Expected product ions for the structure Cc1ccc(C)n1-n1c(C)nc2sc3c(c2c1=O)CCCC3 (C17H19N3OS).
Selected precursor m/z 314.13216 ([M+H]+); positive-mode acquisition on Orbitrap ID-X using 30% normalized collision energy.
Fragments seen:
42.03361 69
53.03828 101 [C4H5+]
82.06471 32 [C5H8N+]
94.06469 999 [C6H8N+]
95.07251 61 [C6H9N+]
192.03517 23 [C9H8N2OS+]
219.05891 56 [C11H11N2OS+]
220.06656 186 [C11H12N2OS+]
221.07440 658 [C11H13N2OS+]
314.13196 83 [C17H20N3OS+]
